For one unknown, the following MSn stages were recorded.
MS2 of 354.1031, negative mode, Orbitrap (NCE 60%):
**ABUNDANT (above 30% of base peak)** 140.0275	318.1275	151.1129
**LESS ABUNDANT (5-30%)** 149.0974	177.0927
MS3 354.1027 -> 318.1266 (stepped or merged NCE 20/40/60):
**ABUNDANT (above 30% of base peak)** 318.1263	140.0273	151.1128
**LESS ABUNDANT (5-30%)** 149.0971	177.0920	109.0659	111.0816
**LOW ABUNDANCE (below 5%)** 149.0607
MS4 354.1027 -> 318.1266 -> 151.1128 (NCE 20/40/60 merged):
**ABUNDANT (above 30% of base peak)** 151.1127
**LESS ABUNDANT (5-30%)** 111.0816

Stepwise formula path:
C18H22Cl2NO2- -(ClH)-> C18H21ClNO2- -(C8H6ClNO)-> C10H15O-
Q: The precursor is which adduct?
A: [M+Cl]-
Q: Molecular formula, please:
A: C18H22ClNO2
Q: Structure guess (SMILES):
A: Cc1ccc(NC(=O)C23CCC(C)(C(=O)C2)C3(C)C)cc1Cl
Q: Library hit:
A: N-(3-chloro-4-methylphenyl)-4,7,7-trimethyl-3-oxobicyclo[2.2.1]heptane-1-carboxamide
